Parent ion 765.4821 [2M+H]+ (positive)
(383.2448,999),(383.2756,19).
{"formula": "C22H30N4O2", "fragments": "383.2448 C22H31N4O2+", "instrument": "Bruker timsTOF Pro 2", "collision_energy": "20/40/60 eV combined", "ccs": "283.0"}
